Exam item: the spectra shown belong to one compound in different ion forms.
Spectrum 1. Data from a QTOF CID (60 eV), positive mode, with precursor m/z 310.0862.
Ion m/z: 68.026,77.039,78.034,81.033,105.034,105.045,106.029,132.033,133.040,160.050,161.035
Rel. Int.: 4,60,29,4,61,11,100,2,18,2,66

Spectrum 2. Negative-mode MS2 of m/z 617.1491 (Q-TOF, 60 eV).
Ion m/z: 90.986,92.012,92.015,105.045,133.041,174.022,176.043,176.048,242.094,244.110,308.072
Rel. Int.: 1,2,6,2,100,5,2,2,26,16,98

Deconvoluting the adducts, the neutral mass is 309.0789 from 310.0862 as [M+H]+, 309.0782 from 617.1491 as [2M-H]-.
1. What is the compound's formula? C13H15N3O4S
2. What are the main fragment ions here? from the [2M-H]- precursor, 244.110 C13H14N3O2-; 242.094 C13H12N3O2-; 174.022 C6H8NO3S-; 133.041 C7H5N2O-
3. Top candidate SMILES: o1cccc1-c1cc(C(=O)NCC2CCS(=O)(=O)C2)n[nH]1
4. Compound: N-[(1,1-dioxo-1lambda6-thiolan-3-yl)methyl]-5-(furan-2-yl)-1H-pyrazole-3-carboxamide
